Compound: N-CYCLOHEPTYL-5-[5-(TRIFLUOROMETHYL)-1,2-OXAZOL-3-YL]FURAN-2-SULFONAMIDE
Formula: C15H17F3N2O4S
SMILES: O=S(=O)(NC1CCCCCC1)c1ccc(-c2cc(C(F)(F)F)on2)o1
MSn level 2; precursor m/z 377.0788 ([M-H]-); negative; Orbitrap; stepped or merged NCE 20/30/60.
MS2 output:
{"mz_array": [377.0780,285.1209,202.0117,136.0011,68.9955,65.9983,63.9621],
 "intensity_array": [435,460,23,999,29,392,23],
 "assignment": ["C15H16F3N2O4S-","","C8H3F3NO2-","C4HF3NO-","CF3-","C3NO-","O2S-"]}
